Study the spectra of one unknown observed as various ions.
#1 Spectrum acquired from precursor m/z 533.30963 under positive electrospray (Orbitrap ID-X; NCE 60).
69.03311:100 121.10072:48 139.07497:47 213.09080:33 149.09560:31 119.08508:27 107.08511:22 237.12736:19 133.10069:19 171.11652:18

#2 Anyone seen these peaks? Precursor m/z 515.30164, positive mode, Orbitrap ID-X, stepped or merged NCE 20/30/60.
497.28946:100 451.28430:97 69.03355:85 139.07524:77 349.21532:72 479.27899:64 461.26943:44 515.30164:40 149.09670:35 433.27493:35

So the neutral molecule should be 532.3024 from 533.30963 as [M+H]+; 532.3049 from 515.30164 as [M+H-H2O]+.
formula	C30H44O8
fragments	from the [M+H]+ precursor, 213.09080 C14H13O2+, 149.09560 C10H13O+, 139.07497 C8H11O2+, 121.10072 C9H13+, 69.03311 C4H5O+
class	Lipids and lipid-like molecules / Prenol lipids
smiles	CC(CC(=O)CC(C)C1CC(=O)C2(C)C3=C(C(=O)C(O)C12C)C1(C)CCC(O)C(C)(C)C1CC3O)C(=O)O
name	Ganoderic Acid G
reported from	Ganoderma lucidum
